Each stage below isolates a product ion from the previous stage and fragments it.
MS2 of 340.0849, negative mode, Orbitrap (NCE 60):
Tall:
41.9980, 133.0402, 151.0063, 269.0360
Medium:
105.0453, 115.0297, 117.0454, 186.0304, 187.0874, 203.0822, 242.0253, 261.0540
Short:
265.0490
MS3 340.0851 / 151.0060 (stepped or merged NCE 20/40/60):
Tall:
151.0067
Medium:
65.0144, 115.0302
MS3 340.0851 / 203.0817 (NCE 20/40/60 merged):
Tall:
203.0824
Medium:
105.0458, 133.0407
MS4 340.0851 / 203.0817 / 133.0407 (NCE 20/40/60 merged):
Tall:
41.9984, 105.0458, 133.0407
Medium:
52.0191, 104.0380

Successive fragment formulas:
C18H15ClN3O2-, minus C11H11NO2 gives C7H4ClN2-
- Ion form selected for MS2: [M-H]-
- Suggest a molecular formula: C18H16ClN3O2
- Proposed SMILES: CC(C)C(=O)Nc1ccc(-c2nc(-c3ccc(Cl)cc3)no2)cc1
